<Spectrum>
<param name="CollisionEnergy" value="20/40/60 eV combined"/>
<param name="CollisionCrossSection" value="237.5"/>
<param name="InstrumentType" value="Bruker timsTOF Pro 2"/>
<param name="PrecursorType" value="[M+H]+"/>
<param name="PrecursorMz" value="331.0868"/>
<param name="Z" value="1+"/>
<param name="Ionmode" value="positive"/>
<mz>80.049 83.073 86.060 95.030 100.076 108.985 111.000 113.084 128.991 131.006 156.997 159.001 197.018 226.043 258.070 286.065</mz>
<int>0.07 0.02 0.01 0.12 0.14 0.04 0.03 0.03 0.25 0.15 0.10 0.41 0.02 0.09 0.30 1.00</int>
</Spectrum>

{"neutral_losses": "CH3NO (formamide (or NH3 + CO)) to 286.065", "formula": "C14H16ClFN2O4", "groups": "amide, methoxy, benzene ring, pyrrolidine, aryl fluoride, aryl chloride", "smiles": "N1(C(=O)COc2ccc(F)c(Cl)c2)CC(OC)CC1C(N)=O"}
